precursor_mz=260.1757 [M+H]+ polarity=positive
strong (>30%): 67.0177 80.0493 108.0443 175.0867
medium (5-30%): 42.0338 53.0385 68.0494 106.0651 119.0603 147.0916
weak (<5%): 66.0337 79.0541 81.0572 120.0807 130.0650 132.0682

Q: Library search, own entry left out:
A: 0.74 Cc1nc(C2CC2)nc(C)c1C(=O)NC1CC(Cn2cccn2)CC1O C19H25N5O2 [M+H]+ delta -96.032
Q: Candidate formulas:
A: C15H21N3O (-0.1 ppm), C12H22FN3O2 (-4.6 ppm), C10H21F4N3 (+4.9 ppm)
Q: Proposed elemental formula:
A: C15H21N3O
Q: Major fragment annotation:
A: 175.0867 C10H11N2O+, 147.0916 C9H11N2+, 80.0493 C5H6N+, 67.0177 C4H3O+, 53.0385 C4H5+
Q: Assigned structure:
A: Cc1nc(C2CC2)nc(C)c1C(=O)NCC1CCC1
Q: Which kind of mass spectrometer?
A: Orbitrap ID-X
Q: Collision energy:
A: NCE 60%
